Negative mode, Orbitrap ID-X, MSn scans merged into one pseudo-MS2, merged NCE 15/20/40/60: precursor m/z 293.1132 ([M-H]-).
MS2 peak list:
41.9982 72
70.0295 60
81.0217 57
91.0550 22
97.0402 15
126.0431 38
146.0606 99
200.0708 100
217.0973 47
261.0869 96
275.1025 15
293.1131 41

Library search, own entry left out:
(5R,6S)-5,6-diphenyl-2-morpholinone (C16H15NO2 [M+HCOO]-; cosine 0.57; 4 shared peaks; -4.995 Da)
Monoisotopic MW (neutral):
294.1216
Formulas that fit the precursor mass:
C17H23ClS (-1.4 ppm), C14H21ClF2O2 (+2.3 ppm), C14H18N2O5 (-3.7 ppm), C12H17F3N2O3 (+4.6 ppm); 13 CHNOPSFCl formulas within 5 ppm
Molecular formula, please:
C14H18N2O5
Formula, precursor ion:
C14H17N2O5-
Which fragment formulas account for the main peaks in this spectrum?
261.0869 C13H13N2O4-; 217.0973 C12H13N2O2-; 200.0708 C12H10NO2-; 146.0606 C9H8NO-; 126.0431 C5H6N2O2-; 81.0217 C4H3NO-; 70.0295 C3H4NO-; 41.9982 CNO-
Which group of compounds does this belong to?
Amino acids, peptides, and analogues
Structure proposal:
COC(=O)C(Cc1ccccc1)NC(=O)C(N)CC(=O)O
Best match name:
aspartame
